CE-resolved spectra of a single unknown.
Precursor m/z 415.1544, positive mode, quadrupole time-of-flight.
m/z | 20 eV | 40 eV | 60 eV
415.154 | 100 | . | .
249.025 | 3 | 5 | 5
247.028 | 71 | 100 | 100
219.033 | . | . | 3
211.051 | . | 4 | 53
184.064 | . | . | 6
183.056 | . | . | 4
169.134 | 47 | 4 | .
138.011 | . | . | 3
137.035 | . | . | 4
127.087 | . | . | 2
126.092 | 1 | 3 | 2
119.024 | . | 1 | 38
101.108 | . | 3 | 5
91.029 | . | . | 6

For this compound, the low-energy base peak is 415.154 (C21H24ClN4O3+) and the high-energy base peak is 247.028 (C12H8ClN2O2+).
Question: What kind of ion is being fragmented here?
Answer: [M+H]+
Question: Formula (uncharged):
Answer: C21H23ClN4O3
Question: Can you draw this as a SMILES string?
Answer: O=C(Nc1ccnc(Oc2ccccc2Cl)c1)N1CCCN(C(=O)C2CC2)CC1
